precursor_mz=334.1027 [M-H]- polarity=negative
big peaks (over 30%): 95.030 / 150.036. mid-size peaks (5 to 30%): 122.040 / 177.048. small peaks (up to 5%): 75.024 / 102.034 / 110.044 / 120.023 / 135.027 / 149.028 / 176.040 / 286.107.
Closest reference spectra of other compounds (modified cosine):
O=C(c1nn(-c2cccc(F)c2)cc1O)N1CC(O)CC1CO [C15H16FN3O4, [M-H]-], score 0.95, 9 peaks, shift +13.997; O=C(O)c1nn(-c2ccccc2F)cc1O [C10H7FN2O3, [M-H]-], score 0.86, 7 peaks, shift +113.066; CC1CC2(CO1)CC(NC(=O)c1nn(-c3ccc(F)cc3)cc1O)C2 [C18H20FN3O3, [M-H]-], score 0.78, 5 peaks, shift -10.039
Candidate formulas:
C16H18FN3O2S (-1.2 ppm), C14H12F3N7 (-1.9 ppm), C14H17F4N3S (+6.1 ppm), C16H13N7O2 (-9.2 ppm); 68 CHNOPSFCl formulas within 10 ppm
Formula:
C16H18FN3O2S
Top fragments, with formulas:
177.048 C9H6FN2O-, 95.030 C6H4F-, 75.024 C6H3-
What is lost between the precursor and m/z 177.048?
C7H11NOS
Connectivity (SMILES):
CSCC1CCCN1C(=O)c1nn(-c2cccc(F)c2)cc1O
Putative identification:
1-(3-fluorophenyl)-3-{2-[(methylsulfanyl)methyl]pyrrolidine-1-carbonyl}-1H-pyrazol-4-ol
Instrument:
Bruker timsTOF Pro 2
Energy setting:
40 eV
CCS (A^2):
180.5
